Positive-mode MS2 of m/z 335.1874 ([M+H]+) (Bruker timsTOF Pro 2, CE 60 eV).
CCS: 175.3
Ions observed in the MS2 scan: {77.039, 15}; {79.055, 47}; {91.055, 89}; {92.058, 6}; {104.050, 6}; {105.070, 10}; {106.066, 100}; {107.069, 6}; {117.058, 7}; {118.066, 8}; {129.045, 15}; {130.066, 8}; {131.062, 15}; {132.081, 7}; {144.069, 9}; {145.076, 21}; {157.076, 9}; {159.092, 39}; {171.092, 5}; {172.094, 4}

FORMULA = C20H22N4O
GROUPS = amide, tertiary amine, aniline nitrogen, nitrile, benzene ring
SMILES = N#Cc1ccccc1N1CCCN(C(C(N)=O)c2ccccc2)CC1
